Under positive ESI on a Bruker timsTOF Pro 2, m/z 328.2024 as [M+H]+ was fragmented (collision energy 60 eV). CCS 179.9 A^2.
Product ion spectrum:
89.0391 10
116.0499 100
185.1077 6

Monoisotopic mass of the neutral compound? 327.1947
What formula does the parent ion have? C19H26N3O2+
MS2 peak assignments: 185.1077 C12H13N2+; 116.0499 C8H6N+; 89.0391 C7H5+
What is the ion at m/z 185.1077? C12H13N2+
Identify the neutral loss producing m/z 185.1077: C7H13NO2
Give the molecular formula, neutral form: C19H25N3O2
What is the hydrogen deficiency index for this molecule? 9
What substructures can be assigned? amide, tertiary amine, nitrile, benzene ring, pyrrolidine
Q: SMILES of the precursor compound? N#Cc1ccccc1CN1CCCC1C(=O)NCC1CCOCC1
